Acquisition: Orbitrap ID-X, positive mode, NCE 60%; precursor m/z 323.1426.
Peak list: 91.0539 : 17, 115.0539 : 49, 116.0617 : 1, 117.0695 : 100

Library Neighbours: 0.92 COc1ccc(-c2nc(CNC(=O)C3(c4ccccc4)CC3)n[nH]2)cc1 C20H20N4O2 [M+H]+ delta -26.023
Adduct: [M+H]+
Formula: C16H22N2O3S
Smiles: CCS(=O)(=O)N1CCN(C(=O)C2(c3ccccc3)CC2)CC1
